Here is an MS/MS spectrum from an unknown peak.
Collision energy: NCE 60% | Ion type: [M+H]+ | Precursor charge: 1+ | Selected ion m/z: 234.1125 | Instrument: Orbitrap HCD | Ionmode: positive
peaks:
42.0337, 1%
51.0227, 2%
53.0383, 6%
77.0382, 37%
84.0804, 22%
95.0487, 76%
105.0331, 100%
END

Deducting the [M+H]+ adduct from the precursor gives 234.1125 - 1.0073 = 233.1052 Da.
Formula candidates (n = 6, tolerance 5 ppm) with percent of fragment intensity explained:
C13H15NO3 +0.1 ppm, 100%
C6H15N7OS -2.8 ppm, 59%
C7H16N5O2P +4.6 ppm, 59%
The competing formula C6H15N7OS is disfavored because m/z 105.0331, explained by C13H15NO3 as C7H5O+, is not a subformula ion of it.
Chosen: C13H15NO3. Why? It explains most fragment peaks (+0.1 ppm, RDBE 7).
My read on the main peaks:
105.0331 C7H5O+, loss of C6H11NO2; benzoyl
95.0487 C6H7O+, loss of C7H9NO2
84.0804 C5H10N+, loss of C8H6O3
77.0382 C6H5+, loss of C7H11NO3; phenyl
53.0383 C4H5+, loss of C9H11NO3
Portions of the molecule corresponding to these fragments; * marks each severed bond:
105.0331 *C(=O)c1ccccc1
84.0804 *N1CCCC1(*)C
77.0382 *c1ccccc1
Here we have 1-benzoyl-2-methylpyrrolidine-2-carboxylic acid, C13H15NO3, whose SMILES is CC1(C(=O)O)CCCN1C(=O)c1ccccc1.
